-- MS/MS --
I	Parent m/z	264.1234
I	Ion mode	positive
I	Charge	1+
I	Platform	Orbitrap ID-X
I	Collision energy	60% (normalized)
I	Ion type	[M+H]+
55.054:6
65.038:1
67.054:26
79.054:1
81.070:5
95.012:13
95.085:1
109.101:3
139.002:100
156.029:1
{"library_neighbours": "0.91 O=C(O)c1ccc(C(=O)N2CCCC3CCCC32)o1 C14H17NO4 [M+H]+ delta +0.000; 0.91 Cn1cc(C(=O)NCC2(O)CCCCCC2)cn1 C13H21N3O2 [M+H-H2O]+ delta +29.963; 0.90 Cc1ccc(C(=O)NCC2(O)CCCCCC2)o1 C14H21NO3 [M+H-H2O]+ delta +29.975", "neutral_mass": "263.1158", "candidate_formulas": "C7H17N7O2S (-1.2 ppm), C14H17NO4 (+1.4 ppm), C12H19F2NOS (+2.2 ppm); 7 CHNOPSFCl formulas within 5 ppm", "formula": "C14H17NO4", "groups": "carboxylic acid; amide; pyrrolidine; furan", "smiles": "C(=O)(c1ccc(C(=O)O)o1)N1CC2CCCCC2C1"}
